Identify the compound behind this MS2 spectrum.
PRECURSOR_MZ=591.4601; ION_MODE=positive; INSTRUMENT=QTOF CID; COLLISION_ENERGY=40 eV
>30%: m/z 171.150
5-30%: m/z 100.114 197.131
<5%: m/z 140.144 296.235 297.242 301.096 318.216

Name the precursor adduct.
[2M+H]+
Assigned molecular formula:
C16H29N3O2
Assigned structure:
CC(NC(=O)NC1CCCCC1)C(=O)N1CCCCC1C
